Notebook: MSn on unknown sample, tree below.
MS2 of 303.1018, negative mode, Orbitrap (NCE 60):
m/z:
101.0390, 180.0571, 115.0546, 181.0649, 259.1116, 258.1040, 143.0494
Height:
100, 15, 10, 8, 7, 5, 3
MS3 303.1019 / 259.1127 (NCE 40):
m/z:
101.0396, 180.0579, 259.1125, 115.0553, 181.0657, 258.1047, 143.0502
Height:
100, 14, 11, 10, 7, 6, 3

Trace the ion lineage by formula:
C20H15O3-, minus CO2 gives C19H15O-
Q: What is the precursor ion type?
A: [M-H]-
Q: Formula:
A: C20H16O3
Q: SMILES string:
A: O=c1oc2c(c(O)c1Cc1ccccc1)-c1ccccc1CC2
Q: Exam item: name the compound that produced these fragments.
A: 2-benzyl-1-hydroxy-5,6-dihydro-3H-benzo[f]chromen-3-one
